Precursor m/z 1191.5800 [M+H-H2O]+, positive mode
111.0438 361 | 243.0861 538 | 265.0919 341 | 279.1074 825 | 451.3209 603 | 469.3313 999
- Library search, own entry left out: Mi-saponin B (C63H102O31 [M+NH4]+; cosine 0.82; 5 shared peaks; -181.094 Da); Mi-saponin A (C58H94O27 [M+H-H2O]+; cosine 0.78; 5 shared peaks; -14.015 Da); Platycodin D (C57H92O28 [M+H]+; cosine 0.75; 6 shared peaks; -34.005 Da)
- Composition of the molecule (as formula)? C57H92O27
- Write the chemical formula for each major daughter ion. 279.1074 C11H19O8+, 265.0919 C10H17O8+, 243.0861 C11H15O6+
- Inferred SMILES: CC1OC(OC2C(OC(=O)C34CCC(C)(C)CC3C3=CCC5C6(C)CC(O)C(OC7OC(CO)C(O)C(O)C7O)C(C)(CO)C6C(O)CC5(C)C3(C)CC4)OCC(O)C2O)C(O)C(O)C1OC1OCC(O)C(OC2OCC(O)(CO)C2O)C1O
- Known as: Butyroside A
- Instrument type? Orbitrap ID-X
- Energy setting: 20% (normalized)
